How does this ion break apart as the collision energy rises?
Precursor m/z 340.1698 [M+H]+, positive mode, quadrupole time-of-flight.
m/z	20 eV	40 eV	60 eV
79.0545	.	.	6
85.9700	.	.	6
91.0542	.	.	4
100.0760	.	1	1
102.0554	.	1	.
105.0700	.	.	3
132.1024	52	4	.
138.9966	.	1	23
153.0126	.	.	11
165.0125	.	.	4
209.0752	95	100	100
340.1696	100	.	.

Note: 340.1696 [C16H26N3O3S+] is the top peak at low CE, replaced by 209.0752 [C10H13N2OS+] once the energy is high.
{"fragments": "209.0752 C10H13N2OS+; 153.0126 C6H5N2OS+; 138.9966 C5H3N2OS+; 132.1024 C6H14NO2+", "formula": "C16H25N3O3S", "name": "N-{4H,5H,6H,7H,8H,9H-cycloocta[d][1,3]thiazol-2-yl}-2-(methoxymethyl)morpholine-4-carboxamide", "smiles": "N1(C(=O)Nc2nc3c(s2)CCCCCC3)CCOC(COC)C1"}
